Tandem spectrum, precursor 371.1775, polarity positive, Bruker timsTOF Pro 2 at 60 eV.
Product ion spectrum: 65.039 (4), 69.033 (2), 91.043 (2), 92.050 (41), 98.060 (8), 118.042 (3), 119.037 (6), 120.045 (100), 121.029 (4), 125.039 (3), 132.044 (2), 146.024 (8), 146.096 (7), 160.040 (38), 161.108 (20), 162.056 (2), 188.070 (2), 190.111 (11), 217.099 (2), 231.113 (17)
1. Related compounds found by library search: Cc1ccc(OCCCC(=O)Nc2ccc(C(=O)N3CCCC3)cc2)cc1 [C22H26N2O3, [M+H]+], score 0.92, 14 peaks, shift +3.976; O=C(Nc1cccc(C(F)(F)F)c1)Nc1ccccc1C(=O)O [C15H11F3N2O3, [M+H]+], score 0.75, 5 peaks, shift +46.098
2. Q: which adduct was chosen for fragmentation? [M+H]+
3. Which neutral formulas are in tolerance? C18H24F2N2O4 (-0.5 ppm), C21H23FN2O3 (+2.6 ppm), C16H32ClFN2S2 (+6.2 ppm); 72 CHNOPSFCl formulas within 10 ppm
4. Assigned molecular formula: C21H23FN2O3
5. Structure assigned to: 4-(4-fluorophenoxy)-N-[4-(pyrrolidine-1-carbonyl)phenyl]butanamide
6. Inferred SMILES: O=C(CCCOc1ccc(F)cc1)Nc1ccc(C(=O)N2CCCC2)cc1
